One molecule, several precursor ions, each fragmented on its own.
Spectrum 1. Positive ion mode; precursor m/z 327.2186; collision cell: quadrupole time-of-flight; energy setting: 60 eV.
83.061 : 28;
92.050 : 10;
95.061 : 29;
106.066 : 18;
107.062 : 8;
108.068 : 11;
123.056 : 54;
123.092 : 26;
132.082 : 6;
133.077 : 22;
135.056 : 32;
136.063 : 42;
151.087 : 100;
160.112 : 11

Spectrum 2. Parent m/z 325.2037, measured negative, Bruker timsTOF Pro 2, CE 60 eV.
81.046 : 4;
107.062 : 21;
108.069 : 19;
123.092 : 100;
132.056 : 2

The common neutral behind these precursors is 326.2113 from 327.2186 as [M+H]+; 326.2110 from 325.2037 as [M-H]-.
1. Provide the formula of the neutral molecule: C19H26N4O
2. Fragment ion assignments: from the [M+H]+ precursor, 151.087 C8H11N2O+; 136.063 C7H8N2O+; 135.056 C7H7N2O+; 123.056 C6H7N2O+; 95.061 C5H7N2+
3. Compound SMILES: N1(c2ccccc2)CCC(NC(=O)c2c(C)n[nH]c2C(C)C)CC1
4. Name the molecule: 3-methyl-N-(1-phenylpiperidin-4-yl)-5-(propan-2-yl)-1H-pyrazole-4-carboxamide
